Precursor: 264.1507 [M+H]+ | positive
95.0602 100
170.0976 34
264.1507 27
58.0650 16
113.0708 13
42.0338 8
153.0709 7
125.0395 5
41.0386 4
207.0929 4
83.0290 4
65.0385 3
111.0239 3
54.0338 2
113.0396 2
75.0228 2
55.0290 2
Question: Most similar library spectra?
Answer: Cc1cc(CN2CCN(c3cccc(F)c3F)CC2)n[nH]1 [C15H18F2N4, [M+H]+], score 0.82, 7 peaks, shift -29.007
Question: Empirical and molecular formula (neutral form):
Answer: C14H18FN3O
Question: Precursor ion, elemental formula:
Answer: C14H19FN3O+
Question: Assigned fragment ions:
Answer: 170.0976 C9H13FNO+, 153.0709 C9H10FO+, 125.0395 C7H6FO+, 95.0602 C5H7N2+, 83.0290 C5H4F+, 58.0650 C3H8N+, 42.0338 C2H4N+, 41.0386 C3H5+
Question: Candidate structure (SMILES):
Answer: Cc1cc(CNC(C)COc2ccc(F)cc2)n[nH]1
Question: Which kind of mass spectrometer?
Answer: Orbitrap ID-X, MSn scans merged into one pseudo-MS2
Question: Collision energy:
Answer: stepped or merged NCE 20/30/40/60
